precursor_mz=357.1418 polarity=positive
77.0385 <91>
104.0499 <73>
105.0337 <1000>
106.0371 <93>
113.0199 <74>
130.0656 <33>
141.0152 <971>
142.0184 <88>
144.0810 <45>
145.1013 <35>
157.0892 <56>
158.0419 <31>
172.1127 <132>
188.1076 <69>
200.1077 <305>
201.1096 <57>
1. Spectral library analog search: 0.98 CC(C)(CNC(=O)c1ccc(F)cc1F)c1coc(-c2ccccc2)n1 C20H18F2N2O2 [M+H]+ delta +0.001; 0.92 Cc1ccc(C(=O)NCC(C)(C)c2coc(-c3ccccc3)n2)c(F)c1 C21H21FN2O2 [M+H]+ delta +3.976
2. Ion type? [M+H]+
3. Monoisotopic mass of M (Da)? 356.1336
4. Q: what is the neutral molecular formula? C20H18F2N2O2
5. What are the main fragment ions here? 141.0152 C7H3F2O+; 105.0337 C7H5O+; 77.0385 C6H5+
6. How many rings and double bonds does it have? 12
7. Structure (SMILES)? CC(C)(CNC(=O)c1cc(F)cc(F)c1)c1coc(-c2ccccc2)n1
8. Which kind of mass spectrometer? Bruker timsTOF Pro 2
9. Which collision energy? 40 eV
10. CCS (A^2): 183.2
